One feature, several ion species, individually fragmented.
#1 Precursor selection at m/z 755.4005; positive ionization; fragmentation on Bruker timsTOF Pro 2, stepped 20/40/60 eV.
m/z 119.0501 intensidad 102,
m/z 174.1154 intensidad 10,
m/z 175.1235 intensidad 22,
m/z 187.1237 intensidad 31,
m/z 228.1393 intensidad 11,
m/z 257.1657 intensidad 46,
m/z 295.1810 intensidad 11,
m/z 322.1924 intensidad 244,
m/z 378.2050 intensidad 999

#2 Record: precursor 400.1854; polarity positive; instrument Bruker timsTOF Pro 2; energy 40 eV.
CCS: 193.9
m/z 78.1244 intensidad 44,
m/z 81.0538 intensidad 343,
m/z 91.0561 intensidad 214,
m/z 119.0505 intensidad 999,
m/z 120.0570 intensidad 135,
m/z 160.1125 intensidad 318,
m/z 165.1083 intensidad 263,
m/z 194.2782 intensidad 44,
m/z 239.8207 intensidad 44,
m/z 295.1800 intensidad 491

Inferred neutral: 377.1966 from 755.4005 as [2M+H]+, 377.1962 from 400.1854 as [M+Na]+
{"formula": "C20H23N7O", "fragments": "from the [M+Na]+ precursor, 160.1125 C11H14N+, 119.0505 C8H7O+, 91.0561 C7H7+", "smiles": "Cc1cccc(C(=O)NCC23CCCC2CN(c2ccc4nnnn4n2)C3)c1"}
